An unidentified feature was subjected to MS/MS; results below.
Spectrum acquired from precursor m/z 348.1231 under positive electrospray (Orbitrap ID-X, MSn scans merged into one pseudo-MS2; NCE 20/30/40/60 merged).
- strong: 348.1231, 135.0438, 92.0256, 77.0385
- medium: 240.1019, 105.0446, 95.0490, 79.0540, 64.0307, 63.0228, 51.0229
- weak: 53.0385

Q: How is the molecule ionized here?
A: [M+H]+
Q: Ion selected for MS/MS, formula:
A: C21H18NO4+
Q: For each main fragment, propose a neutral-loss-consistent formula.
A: 135.0438 C8H7O2+; 92.0256 C6H4O+; 77.0385 C6H5+
Q: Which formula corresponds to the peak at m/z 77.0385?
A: C6H5+
Q: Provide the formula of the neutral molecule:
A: C21H17NO4
Q: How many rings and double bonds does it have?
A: 14
Q: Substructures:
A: amide, methoxy, benzene ring
Q: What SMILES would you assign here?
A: COc1ccccc1C(=O)Nc1ccc2c(c1)COc1ccccc1O2
Q: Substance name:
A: N-(11H-dibenzo[b,e][1,4]dioxepin-2-yl)-2-methoxybenzamide
